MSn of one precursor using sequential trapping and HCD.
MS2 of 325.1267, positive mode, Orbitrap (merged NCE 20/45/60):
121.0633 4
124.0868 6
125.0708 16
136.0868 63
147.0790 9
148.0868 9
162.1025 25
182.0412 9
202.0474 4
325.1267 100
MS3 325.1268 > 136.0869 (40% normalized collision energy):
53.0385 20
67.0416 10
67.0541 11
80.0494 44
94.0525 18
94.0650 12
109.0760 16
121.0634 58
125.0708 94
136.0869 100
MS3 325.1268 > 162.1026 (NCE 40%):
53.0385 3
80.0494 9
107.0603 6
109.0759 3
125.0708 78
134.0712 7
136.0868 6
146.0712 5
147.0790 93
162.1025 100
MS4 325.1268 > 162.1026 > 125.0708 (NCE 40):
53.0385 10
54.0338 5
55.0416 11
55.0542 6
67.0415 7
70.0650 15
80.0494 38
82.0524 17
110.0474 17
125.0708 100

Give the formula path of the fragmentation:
C15H16F3N4O+ -(C8H6F3NO)-> C7H10N3+
C15H16F3N4O+ -(C6H4F3NO)-> C9H12N3+
Ionization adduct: [M+H]+. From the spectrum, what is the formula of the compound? C15H15F3N4O. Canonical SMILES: CCc1cnc(N2CC(Oc3ccnc(C(F)(F)F)c3)C2)nc1.
